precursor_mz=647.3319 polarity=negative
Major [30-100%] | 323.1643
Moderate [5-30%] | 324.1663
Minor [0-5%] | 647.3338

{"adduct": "[2M-H]-", "neutral_mass": "324.1699", "formula": "C17H20N6O", "fragments": "323.1643 C17H19N6O-", "rdbe": "11", "instrument": "Bruker timsTOF Pro 2", "collision_energy": "20 eV", "ccs": "245.7"}
